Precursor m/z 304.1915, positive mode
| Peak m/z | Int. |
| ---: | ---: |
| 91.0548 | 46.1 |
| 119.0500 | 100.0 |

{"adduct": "[M+H]+", "neutral_mass": "303.1834", "formula": "C18H25NO3", "precursor_ion": "C18H26NO3+", "fragments": "119.0500 C8H7O+; 91.0548 C7H7+", "rdbe": "7", "smiles": "C1CCOC1CN(CC1CCCO1)C(=O)c1ccccc1C", "instrument": "Bruker timsTOF Pro 2", "collision_energy": "40 eV", "ccs": "169.6"}
